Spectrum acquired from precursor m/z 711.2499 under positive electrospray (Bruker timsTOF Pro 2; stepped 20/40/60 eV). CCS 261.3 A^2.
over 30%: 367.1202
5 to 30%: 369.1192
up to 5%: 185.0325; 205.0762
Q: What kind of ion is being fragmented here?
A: [2M+Na]+
Q: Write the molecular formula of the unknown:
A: C17H20N4O2S
Q: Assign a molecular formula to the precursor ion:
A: C34H40N8NaO4S2+
Q: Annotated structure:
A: n1c(C(C)NC(=O)CNC(=O)c2ccccn2)sc2c1CCCC2
